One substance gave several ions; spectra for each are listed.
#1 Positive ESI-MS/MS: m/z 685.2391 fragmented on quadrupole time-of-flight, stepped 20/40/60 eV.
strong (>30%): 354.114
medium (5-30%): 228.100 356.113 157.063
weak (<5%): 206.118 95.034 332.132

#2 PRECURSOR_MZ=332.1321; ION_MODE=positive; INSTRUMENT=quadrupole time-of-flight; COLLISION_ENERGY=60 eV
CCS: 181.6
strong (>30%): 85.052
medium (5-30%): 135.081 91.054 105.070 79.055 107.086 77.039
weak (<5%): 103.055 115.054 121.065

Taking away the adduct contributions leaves 331.1249 from 685.2391 as [2M+Na]+, 331.1248 from 332.1321 as [M+H]+.
Molecular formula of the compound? C18H21NO3S. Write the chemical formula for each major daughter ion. from the [2M+Na]+ precursor, 354.114 C18H21NNaO3S+; 228.100 C12H15NNaO2+; 157.063 C9H10NaO+. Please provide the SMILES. Cc1ccc(C)c(OCC(=O)NCCS(=O)c2ccccc2)c1.
